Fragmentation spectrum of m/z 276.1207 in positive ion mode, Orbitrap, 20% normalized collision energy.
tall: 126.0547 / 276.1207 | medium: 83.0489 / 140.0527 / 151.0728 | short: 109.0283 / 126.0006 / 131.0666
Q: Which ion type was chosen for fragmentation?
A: [M+H]+
Q: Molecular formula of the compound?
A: C13H16F3NO2
Q: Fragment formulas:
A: 151.0728 C7H10F3+; 126.0547 C6H8NO2+; 109.0283 C6H5O2+; 83.0489 C5H7O+
Q: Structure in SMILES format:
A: FC(F)(F)C1CCC(NC(=O)c2coc(C)c2)CC1
Q: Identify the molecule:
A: 5-methyl-N-[4-(trifluoromethyl)cyclohexyl]furan-3-carboxamide
